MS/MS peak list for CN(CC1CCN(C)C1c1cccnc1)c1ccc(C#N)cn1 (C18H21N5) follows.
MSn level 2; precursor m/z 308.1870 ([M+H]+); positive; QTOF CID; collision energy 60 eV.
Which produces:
above 30% of base peak | 96.081 [C6H10N+], 103.030 [C6H3N2+], 105.045 [C6H5N2+], 119.061 [C7H7N2+], 120.057 [C6H6N3+], 146.072 [C8H8N3+]
5-30% | 76.018 [C5H2N+], 80.050 [C5H6N+]
